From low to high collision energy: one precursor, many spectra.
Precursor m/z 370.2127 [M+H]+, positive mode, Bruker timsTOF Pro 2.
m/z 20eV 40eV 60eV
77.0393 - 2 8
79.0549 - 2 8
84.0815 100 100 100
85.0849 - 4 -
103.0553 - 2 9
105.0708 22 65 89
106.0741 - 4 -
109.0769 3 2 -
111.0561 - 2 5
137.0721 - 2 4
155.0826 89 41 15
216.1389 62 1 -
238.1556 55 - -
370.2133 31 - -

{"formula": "C21H27N3O3", "smiles": "CC(C(=O)N1CCCCC1c1nnc(C2CCOCC2)o1)c1ccccc1"}
